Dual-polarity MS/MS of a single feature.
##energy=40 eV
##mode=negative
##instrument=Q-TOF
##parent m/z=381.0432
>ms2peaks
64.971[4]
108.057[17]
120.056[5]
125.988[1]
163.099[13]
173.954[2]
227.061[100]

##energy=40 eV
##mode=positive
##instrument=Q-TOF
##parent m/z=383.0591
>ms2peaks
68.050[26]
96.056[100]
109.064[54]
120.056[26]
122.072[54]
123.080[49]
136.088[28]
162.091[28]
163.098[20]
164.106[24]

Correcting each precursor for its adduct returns 382.0505 from 381.0432 as [M-H]-, 382.0518 from 383.0591 as [M+H]+.
FORMULA: C15H15ClN4O4S
FRAGMENTS: from the [M-H]- precursor, 227.061 C8H11N4O2S-, 163.099 C8H11N4-, 120.056 C6H6N3-, 108.057 C5H6N3-, 64.971 HO2S-
SMILES: c1cnc(N2CCN(S(=O)(=O)c3cc(Cl)cc(C(=O)O)c3)CC2)cn1
